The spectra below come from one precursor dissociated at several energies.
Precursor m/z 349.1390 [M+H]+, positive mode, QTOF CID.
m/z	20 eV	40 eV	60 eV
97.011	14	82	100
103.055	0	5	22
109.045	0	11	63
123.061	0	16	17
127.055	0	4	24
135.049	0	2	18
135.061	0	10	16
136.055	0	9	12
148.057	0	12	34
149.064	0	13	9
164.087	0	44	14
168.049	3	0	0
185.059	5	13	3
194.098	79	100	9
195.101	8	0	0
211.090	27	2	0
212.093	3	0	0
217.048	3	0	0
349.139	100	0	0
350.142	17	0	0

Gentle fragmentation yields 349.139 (C18H22FN2O2S+) as the main ion, while stronger fragmentation makes 97.011 (C5H5S+) the main ion.
1. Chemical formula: C18H21FN2O2S
2. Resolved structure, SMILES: CN(Cc1ccsc1)C(=O)CN1CCOC(c2ccc(F)cc2)C1
3. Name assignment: 2-[2-(4-fluorophenyl)morpholin-4-yl]-N-methyl-N-[(thiophen-3-yl)methyl]acetamide
